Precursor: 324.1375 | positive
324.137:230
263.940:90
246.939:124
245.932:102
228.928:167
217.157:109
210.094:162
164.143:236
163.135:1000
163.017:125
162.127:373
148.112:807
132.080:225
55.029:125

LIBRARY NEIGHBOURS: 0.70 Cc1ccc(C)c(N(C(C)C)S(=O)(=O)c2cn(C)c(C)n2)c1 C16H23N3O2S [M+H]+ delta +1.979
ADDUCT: [M+H]+
FORMULA: C15H21N3O3S
GROUPS: aniline nitrogen, sulfonamide, benzene ring
SMILES: Cc1onc(N)c1S(=O)(=O)N(C)c1ccc(C(C)(C)C)cc1
INSTRUMENT: Orbitrap ID-X
COLLISION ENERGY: 30% (normalized)
